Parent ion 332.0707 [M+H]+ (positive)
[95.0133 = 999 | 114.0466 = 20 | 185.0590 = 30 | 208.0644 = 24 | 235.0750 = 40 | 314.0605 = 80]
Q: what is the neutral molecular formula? C15H13N3O4S
What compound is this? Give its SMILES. O=S(C)(=O)c1ccccc1-n1cc(NC(=O)c2ccoc2)cn1
Instrument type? Bruker timsTOF Pro 2
CE: 40 eV
Collision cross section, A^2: 175.1
